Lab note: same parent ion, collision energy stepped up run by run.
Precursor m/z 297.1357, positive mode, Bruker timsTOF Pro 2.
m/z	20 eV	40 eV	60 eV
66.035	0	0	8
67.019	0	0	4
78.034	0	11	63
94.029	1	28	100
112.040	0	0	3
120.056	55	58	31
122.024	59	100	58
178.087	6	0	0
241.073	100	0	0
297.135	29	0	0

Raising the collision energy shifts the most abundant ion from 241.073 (C12H9N4O2+) to 94.029 (C5H4NO+).
- Determine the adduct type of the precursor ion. [M+H]+
- What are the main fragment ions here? 241.073 C12H9N4O2+, 120.056 C6H6N3+, 94.029 C5H4NO+, 78.034 C5H4N+
- Assigned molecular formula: C16H16N4O2
- Give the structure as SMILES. CC(C)COc1ncccc1-c1nc(-c2ccccn2)no1
